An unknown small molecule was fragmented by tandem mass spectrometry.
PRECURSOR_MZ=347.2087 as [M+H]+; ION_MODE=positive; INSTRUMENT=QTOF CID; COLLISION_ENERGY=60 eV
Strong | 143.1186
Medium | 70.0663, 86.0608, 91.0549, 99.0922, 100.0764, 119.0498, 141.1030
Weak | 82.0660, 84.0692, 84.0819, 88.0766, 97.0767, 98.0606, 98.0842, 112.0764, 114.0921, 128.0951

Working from [M+H]+: M = 347.2087 - 1.0073 = 346.2014 Da.
Taking C18H26N4O3 from the 27 candidates at 10 ppm (+2.7 ppm error, RDBE 8).
Major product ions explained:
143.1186 C7H15N2O+, loss of C11H12N2O2
141.1030 C7H13N2O+, loss of C11H14N2O2
100.0764 C5H10NO+, loss of C13H17N3O2; methylene-morpholinium
99.0922 C5H11N2+, loss of C13H16N2O3
70.0663 C4H8N+, loss of C14H19N3O3
Name: N-{[3-(ethylcarbamoyl)phenyl]methyl}-octahydropyrazino[2,1-c][1,4]oxazine-8-carboxamide; Formula: C18H26N4O3; SMILES: CCNC(=O)c1cccc(CNC(=O)N2CCN3CCOCC3C2)c1
